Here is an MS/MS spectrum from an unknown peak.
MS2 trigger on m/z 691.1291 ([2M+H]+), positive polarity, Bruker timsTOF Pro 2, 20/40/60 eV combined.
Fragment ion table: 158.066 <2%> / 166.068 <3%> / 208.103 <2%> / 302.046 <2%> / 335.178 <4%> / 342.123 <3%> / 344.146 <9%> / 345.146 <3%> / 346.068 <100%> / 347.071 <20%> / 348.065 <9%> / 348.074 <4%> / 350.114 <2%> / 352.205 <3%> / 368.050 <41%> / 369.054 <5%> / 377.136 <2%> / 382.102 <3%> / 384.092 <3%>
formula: C16H15N3O2S2
smiles: c1(C(=O)N2CC(C)OC(c3ccsc3)C2)nc2cccnc2s1
